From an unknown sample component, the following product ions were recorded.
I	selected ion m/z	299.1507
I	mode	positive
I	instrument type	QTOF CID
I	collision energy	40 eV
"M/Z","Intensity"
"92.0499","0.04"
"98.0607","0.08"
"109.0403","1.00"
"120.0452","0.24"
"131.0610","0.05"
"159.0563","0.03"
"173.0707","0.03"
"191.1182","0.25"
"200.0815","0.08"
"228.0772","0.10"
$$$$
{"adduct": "[M+H]+", "neutral_losses": "C4H9N (pyrrolidine) to 228.0772", "formula": "C16H18N4O2", "groups": "amide; benzene ring; pyrrolidine; pyrazole", "smiles": "Cc1cc(C(=O)Nc2cccc(C(=O)N3CCCC3)c2)[nH]n1"}
